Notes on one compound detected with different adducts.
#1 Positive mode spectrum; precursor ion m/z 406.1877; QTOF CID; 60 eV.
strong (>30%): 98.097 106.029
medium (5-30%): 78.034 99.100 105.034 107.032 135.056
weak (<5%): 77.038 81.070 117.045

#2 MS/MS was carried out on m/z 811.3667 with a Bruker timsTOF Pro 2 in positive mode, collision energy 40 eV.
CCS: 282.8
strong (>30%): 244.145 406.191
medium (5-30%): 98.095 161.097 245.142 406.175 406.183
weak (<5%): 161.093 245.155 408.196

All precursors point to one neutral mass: 405.1804 from 406.1877 as [M+H]+, 405.1797 from 811.3667 as [2M+H]+.
{"formula": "C22H23N5O3", "fragments": "from the [2M+H]+ precursor, 244.145 C14H18N3O+; 98.095 C6H12N+", "smiles": "O=C(NCC(=O)N1CCCCCC1c1noc(-c2ccccc2)n1)c1cccnc1", "name": "N-{2-oxo-2-[2-(5-phenyl-1,2,4-oxadiazol-3-yl)azepan-1-yl]ethyl}pyridine-3-carboxamide"}
